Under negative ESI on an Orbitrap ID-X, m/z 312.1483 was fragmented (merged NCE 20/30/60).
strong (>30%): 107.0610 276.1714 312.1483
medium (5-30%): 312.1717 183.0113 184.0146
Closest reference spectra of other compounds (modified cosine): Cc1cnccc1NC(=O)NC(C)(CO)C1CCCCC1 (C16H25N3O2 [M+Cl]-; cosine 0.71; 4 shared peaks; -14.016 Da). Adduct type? [M+Cl]-. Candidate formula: C15H23N3O2. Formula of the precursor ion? C15H23ClN3O2-. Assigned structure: Cc1cc(NC(=O)NC2CC(C)(C)OC2(C)C)ccn1.
